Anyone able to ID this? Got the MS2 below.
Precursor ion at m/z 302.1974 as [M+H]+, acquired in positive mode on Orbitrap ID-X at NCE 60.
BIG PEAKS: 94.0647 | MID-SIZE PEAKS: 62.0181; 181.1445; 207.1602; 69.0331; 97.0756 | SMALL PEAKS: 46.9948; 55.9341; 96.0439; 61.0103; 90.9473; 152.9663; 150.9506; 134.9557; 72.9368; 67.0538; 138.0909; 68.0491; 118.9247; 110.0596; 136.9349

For [M+H]+ the neutral molecule weighs 302.1974 - 1.0073 = 301.1901.
The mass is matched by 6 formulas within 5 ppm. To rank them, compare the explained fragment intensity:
C16H23N5O -0.5 ppm, 76%
C13H24FN5O2 -4.2 ppm, 76%
C16H31NS2 +1.1 ppm, 64%
C15H27NO5 +4.0 ppm, 59%
Tie-break: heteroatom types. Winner C16H23N5O (-0.5 ppm, RDBE 8); runner-up C13H24FN5O2 needs more element kinds.
Taking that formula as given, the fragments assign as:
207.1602 C11H19N4+, loss of C5H5NO
181.1445 C9H17N4+, loss of C7H7NO
97.0756 C5H9N2+, loss of C11H15N3O
94.0647 C6H8N+, loss of C10H16N4O
Structural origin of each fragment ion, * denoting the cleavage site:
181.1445 *Nc1n[nH]c(CCC2CCCC2)n1
94.0647 *C(C)n1cccc1
Assigned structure CC(C(=O)Nc1n[nH]c(CCC2CCCC2)n1)n1cccc1; molecular formula C16H23N5O.
